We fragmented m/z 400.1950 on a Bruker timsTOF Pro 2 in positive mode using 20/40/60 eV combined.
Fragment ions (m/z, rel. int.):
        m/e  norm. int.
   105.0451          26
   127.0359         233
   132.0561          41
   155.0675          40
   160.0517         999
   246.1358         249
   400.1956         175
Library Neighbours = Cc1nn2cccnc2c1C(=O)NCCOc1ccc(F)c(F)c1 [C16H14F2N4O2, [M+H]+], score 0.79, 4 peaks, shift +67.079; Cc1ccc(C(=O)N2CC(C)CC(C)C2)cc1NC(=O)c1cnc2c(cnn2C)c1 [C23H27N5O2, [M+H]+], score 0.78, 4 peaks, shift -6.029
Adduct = [M+H]+
Formula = C21H23F2N5O
Precursor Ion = C21H24F2N5O+
Fragments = 246.1358 C12H16N5O+, 160.0517 C8H6N3O+, 155.0675 C9H9F2+, 132.0561 C7H6N3+, 127.0359 C7H5F2+
Smiles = CCC(c1ccc(F)cc1F)N1CCN(C(=O)c2cnn3ccc(C)nc23)CC1
